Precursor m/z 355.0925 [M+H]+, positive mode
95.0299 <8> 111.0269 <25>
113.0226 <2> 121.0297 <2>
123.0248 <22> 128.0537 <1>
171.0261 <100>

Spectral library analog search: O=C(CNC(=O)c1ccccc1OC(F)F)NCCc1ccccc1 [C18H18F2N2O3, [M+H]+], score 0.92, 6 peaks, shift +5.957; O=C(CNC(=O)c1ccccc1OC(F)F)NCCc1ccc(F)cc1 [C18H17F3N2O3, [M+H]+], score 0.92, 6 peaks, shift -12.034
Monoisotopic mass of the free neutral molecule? 354.0850
Possible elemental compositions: C16H16F2N2O3S (+0.7 ppm), C14H13F3N6S (-6.3 ppm), C16H13F3N2O4 (+7.0 ppm), C11H20ClF4N2O2P (-9.8 ppm); 124 CHNOPSFCl formulas within 10 ppm
Elemental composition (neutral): C16H16F2N2O3S
Give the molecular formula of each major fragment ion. 111.0269 C6H7S+
What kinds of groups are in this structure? amide; benzene ring; thiophene
Can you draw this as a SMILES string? O=C(CNC(=O)c1ccccc1OC(F)F)NCCc1cccs1
Which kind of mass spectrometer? Bruker timsTOF Pro 2
Collision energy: 40 eV
Collision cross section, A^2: 178.0
